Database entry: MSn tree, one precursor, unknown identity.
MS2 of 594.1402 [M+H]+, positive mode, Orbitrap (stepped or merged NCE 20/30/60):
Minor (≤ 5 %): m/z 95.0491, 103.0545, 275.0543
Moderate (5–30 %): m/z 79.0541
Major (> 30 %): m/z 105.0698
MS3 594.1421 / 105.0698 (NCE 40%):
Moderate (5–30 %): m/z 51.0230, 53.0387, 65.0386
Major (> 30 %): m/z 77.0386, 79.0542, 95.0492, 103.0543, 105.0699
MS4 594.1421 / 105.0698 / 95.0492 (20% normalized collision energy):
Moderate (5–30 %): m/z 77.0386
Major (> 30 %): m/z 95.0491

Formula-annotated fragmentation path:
C34H28NO5S2+, minus C26H19NO5S2 gives C8H9+
1. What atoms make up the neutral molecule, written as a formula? C34H27NO5S2
2. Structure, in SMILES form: COc1ccc(C(=O)c2ccccc2-c2ccc3c(c2)S(=O)(=O)Cc2cc(C(=O)NCc4ccc(C)cc4)sc2-3)cc1
